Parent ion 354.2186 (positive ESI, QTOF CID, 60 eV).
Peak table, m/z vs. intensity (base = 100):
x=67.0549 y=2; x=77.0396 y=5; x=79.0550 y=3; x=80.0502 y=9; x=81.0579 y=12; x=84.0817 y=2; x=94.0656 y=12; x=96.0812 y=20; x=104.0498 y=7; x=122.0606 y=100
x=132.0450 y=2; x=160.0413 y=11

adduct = [M+H]+
formula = C21H27N3O2
groups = amide; benzene ring; piperidine
smiles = C(=O)(Nc1ccc(C(=O)N2CCCC(C)C2)cc1C)c1ccc(C)n1C
